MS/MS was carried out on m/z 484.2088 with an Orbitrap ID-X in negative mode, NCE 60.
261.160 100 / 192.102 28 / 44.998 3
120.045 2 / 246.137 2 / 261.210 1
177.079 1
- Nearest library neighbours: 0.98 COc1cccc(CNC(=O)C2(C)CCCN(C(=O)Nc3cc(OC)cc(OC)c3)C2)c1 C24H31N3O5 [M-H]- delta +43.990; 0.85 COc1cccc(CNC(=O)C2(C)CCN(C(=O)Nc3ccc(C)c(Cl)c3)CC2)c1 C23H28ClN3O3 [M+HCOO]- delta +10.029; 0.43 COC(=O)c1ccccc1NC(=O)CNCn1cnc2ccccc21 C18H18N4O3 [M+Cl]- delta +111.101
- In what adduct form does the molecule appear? [M+HCOO]-
- What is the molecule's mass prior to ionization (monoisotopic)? 439.2107
- Formula: C24H29N3O5
- Annotate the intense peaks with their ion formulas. 261.160 C15H21N2O2-
- Structure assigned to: N1-(2,3-DIHYDRO-1,4-BENZODIOXIN-6-YL)-N3-[(3-METHOXYPHENYL)METHYL]-3-METHYLPIPERIDINE-1,3-DICARBOXAMIDE
- Which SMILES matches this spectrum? COc1cccc(CNC(=O)C2(C)CCCN(C(=O)Nc3ccc4c(c3)OCCO4)C2)c1
